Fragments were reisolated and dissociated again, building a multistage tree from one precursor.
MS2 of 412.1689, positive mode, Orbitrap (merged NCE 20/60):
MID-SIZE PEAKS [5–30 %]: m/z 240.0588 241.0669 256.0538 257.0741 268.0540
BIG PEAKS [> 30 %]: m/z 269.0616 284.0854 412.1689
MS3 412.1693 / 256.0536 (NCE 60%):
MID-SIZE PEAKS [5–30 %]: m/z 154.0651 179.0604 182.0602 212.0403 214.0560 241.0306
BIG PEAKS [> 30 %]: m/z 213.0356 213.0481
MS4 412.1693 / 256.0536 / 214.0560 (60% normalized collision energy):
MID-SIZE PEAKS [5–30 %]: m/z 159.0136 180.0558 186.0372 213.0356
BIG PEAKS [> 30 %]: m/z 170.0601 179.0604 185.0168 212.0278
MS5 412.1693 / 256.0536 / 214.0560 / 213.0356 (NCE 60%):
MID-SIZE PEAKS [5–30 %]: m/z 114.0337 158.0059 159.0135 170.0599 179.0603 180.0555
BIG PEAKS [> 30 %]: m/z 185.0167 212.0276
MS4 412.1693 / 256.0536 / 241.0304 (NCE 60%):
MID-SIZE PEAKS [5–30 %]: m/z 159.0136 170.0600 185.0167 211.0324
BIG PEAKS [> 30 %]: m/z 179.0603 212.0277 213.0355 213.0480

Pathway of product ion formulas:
C22H26N3O3S+, minus C9H16O2 gives C13H10N3OS+, minus CNO gives C12H10N2S+
C22H26N3O3S+, minus C9H16O2 gives C13H10N3OS+, minus CH3 gives C12H7N3OS+
ADDUCT	[M+H]+
FORMULA	C22H25N3O3S
SMILES	COc1ccc(-c2csc3ncnc(N4CCOCC5(CCOCC5)C4)c23)cc1
